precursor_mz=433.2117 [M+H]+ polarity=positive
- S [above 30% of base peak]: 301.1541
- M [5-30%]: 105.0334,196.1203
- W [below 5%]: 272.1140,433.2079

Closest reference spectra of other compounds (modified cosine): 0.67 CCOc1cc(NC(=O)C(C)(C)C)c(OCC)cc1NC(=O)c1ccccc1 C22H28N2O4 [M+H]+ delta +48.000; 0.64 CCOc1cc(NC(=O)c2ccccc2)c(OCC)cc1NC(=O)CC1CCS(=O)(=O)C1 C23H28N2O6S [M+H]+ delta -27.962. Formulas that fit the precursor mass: C13H31Cl2FN10O (+0.2 ppm), C26H28N2O4 (-1.1 ppm), C18H33Cl2F3N4 (+2.3 ppm); 70 CHNOPSFCl formulas within 5 ppm. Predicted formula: C26H28N2O4. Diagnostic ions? 105.0334 = benzoyl. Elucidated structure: CCOc1cc(NC(=O)c2ccccc2)c(OCC)cc1NC(=O)CCc1ccccc1. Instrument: Orbitrap ID-X. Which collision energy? 20% (normalized).
